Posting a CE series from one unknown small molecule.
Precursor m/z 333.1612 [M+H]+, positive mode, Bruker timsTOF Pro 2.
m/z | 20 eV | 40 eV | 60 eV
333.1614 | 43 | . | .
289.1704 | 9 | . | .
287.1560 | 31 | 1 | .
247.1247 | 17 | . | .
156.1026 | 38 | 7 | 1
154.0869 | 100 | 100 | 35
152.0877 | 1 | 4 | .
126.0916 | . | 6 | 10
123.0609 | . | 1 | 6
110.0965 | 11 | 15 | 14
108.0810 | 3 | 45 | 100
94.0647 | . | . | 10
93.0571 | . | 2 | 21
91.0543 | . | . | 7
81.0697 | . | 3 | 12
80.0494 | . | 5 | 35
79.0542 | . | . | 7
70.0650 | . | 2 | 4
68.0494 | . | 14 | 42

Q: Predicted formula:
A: C18H21FN2O3
Q: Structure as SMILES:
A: O=C(O)C1CCC(C(=O)N2CCc3ccc(F)cc3C2)N1C1CC1
